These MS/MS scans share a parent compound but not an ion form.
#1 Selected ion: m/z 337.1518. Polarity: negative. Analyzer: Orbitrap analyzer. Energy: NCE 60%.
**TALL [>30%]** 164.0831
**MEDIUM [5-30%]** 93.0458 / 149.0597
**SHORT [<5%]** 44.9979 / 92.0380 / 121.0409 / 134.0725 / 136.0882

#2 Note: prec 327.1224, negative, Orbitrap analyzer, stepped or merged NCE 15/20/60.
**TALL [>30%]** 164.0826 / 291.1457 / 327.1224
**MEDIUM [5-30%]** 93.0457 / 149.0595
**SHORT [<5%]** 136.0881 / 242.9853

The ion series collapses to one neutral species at 292.1536 from 337.1518 as [M+HCOO]-; 292.1530 from 327.1224 as [M+Cl]-.
{"formula": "C14H20N4O3", "fragments": "from the [M+HCOO]- precursor, 164.0831 C8H10N3O-; 149.0597 C7H7N3O-; 93.0458 C5H5N2-", "name": "N,N-dimethyl-4-{[(3-methyloxolan-3-yl)carbamoyl]amino}pyridine-2-carboxamide", "smiles": "CN(C)C(=O)c1cc(NC(=O)NC2(C)CCOC2)ccn1"}
